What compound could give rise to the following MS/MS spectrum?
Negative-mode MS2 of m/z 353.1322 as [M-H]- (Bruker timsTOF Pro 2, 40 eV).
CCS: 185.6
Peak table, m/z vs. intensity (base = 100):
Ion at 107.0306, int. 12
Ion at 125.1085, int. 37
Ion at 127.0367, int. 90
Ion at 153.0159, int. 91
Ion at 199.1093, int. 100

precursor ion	C17H19F2N2O4-
formula	C17H20F2N2O4
smiles	C1CN(C(=O)Cc2cc(F)ccc2F)CCN1C1(C(=O)O)CCOC1
